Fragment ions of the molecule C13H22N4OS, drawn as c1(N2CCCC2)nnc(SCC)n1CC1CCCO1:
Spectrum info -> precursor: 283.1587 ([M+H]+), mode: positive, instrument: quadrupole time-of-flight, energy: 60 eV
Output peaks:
70.0652: 310 C4H8N+
71.9906: 149
85.0642: 72 C5H9O+
87.0014: 128
95.0607: 77
96.0563: 70
96.0685: 88
97.0766: 382
109.0515: 80
122.0724: 77 C6H8N3+
127.0076: 153
129.0236: 999
141.0482: 239
142.0309: 125
155.0391: 138 C5H7N4S+
157.0547: 146 C5H9N4S+
169.0547: 467 C6H9N4S+
171.0702: 474 C6H11N4S+
183.0702: 156 C7H11N4S+
197.0862: 350 C8H13N4S+
CCS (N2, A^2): 162.9
